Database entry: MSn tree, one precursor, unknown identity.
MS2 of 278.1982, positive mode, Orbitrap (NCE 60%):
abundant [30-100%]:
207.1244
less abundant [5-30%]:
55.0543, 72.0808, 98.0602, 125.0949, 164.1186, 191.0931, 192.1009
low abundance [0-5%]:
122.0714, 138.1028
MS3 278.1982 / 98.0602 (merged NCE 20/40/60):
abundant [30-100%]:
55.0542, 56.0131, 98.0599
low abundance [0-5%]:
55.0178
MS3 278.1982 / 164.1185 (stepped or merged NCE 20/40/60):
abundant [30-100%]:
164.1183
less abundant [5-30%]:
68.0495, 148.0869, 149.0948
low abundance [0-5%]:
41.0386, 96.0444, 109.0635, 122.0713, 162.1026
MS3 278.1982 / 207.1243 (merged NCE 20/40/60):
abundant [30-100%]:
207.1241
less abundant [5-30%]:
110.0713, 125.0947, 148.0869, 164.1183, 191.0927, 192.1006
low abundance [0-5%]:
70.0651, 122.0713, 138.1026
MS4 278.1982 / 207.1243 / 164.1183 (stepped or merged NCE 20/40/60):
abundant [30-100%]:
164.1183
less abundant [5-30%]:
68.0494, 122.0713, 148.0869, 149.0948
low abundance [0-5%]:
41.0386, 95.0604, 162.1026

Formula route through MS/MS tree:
C14H24N5O+, minus C9H16N4 gives C5H8NO+
C14H24N5O+, minus C5H10N2O gives C9H14N3+
C14H24N5O+, minus C4H9N gives C10H15N4O+, minus CHNO gives C9H14N3+
Fragmented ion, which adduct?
[M+H]+
State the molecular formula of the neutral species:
C14H23N5O
Putative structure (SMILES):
CC(C)c1nnc2n1CC(NC(=O)N1CCCC1)CC2
